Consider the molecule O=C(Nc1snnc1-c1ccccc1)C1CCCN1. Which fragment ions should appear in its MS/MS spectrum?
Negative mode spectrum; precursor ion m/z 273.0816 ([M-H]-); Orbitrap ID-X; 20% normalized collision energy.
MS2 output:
> 30 %:
147.0138,176.0275,216.0347,245.0736,273.0797
